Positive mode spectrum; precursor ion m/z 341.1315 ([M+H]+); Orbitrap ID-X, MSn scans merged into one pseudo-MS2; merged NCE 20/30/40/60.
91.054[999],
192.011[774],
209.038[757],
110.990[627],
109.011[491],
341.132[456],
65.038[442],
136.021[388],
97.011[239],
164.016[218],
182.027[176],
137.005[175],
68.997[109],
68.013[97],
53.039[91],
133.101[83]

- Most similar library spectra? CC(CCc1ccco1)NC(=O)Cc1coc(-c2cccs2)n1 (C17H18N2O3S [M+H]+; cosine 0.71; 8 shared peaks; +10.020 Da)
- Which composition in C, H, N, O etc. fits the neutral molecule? C19H20N2O2S
- Major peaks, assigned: 209.038 C9H9N2O2S+, 192.011 C9H6NO2S+, 164.016 C8H6NOS+, 136.021 C7H6NS+, 91.054 C7H7+
- Substructure-indicative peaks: 91.054 = benzyl/tropylium
- Identify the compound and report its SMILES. CC(CCc1ccccc1)NC(=O)Cc1cc(-c2cccs2)on1
